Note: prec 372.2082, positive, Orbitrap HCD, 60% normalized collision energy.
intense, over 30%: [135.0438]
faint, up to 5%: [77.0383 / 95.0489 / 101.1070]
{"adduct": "[M+H]+", "formula": "C21H26FN3O2", "precursor_ion": "C21H27FN3O2+", "fragments": "135.0438 C8H7O2+", "diagnostic_ions": "135.0438 = methylenedioxybenzyl or methoxybenzoyl; 77.0383 = phenyl", "groups": "amide; methoxy; tertiary amine; benzene ring; piperazine; aryl fluoride", "smiles": "CN1CCN(C(CNC(=O)c2ccccc2OC)c2ccc(F)cc2)CC1"}
